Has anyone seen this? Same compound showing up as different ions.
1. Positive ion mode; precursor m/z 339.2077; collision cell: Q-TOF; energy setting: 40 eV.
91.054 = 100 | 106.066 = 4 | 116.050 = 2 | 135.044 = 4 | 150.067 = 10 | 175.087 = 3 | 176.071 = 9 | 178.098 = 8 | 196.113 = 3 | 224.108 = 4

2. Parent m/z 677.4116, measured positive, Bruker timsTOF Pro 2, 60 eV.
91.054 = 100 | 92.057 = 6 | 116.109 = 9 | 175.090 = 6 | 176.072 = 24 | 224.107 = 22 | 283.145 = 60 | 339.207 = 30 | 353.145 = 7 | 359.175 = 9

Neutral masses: 338.2004 from 339.2077 as [M+H]+, 338.2022 from 677.4116 as [2M+H]+.
- What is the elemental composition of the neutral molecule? C21H26N2O2
- For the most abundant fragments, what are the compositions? from the [2M+H]+ precursor, 175.090 C10H11N2O+; 116.109 C6H14NO+; 91.054 C7H7+
- Can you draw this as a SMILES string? CCC(C)N(Cc1ccccc1)C(=O)c1ccc(CNC(C)=O)cc1
